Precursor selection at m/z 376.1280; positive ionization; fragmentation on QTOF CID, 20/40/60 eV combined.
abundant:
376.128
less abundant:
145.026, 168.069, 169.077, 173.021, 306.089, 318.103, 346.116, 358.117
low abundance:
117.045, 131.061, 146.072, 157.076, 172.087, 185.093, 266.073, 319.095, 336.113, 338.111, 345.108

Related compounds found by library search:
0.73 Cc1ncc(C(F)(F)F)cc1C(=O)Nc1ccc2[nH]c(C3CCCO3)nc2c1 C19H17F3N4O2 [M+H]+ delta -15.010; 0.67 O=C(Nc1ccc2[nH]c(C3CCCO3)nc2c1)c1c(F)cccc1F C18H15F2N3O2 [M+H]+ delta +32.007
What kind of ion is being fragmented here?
[M+H]+
Formula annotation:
C19H16F3N3O2
Looking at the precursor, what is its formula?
C19H17F3N3O2+
Neutral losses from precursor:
H2O (water) to 358.117; CH2O (formaldehyde) to 346.116
Suggested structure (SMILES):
O=C(Nc1ccc2[nH]c(C3CCCO3)nc2c1)c1ccccc1C(F)(F)F
State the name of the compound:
N-[2-(oxolan-2-yl)-1H-1,3-benzodiazol-5-yl]-2-(trifluoromethyl)benzamide
